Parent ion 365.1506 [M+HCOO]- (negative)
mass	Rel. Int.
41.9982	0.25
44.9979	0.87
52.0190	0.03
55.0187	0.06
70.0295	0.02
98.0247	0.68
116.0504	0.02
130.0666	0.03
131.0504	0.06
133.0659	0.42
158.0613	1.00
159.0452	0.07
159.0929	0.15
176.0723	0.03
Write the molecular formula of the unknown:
C20H20N2O2
Which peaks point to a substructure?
41.9982 = cyanate
What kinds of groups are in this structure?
amide, ketone, benzene ring, indole
Best-matching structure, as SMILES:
O=C(CCC(=O)c1ccccc1)NCCc1c[nH]c2ccccc12
Which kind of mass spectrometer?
Orbitrap ID-X
Energy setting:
60% (normalized)
